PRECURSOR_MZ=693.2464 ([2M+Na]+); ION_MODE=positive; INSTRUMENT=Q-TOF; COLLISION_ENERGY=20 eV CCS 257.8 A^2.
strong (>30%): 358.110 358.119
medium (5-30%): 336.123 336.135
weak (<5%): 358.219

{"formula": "C19H17N3O3", "rdbe": "13"}
